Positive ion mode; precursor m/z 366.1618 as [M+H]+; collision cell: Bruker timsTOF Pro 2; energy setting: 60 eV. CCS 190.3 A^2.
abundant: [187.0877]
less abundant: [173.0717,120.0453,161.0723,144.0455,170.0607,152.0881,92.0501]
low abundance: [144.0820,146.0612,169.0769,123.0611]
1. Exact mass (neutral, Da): 365.1540
2. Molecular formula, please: C21H20FN3O2
3. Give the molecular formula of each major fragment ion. 152.0881 C9H11FN+, 123.0611 C8H8F+
4. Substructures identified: amide; benzene ring; pyrimidine; aryl fluoride
5. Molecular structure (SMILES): O=C(CCCc1nc2ccccc2c(=O)[nH]1)N1CCc2c(F)cccc2C1
